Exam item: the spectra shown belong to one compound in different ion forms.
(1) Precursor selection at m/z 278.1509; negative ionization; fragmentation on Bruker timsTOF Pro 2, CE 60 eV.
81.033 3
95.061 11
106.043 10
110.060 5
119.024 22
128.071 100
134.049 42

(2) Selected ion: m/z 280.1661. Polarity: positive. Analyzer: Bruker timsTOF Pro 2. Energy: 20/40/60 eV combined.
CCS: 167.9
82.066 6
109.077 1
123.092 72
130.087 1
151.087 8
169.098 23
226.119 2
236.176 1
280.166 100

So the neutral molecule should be 279.1582 from 278.1509 as [M-H]-; 279.1588 from 280.1661 as [M+H]+.
FORMULA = C14H21N3O3
FRAGMENTS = from the [M-H]- precursor, 134.049 C7H6N2O-, 128.071 C6H10NO2-, 110.060 C6H8NO-, 95.061 C5H7N2-, 81.033 C5H5O-
SMILES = Cc1nn(C)c(C)c1CC(=O)N(CC(=O)O)CC1CC1
